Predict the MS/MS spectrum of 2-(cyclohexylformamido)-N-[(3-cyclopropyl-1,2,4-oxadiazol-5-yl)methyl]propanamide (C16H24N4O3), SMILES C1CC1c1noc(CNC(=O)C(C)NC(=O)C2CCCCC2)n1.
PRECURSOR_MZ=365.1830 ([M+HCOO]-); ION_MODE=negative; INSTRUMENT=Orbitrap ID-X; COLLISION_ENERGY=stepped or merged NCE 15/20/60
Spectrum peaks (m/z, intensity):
Major (30-100%): 319.177 [C16H23N4O3-] | Moderate (5-30%): 41.998 [CNO-]; 44.998; 71.025 [C2H3N2O-]; 98.012; 252.135 | Minor (0-5%): 99.020
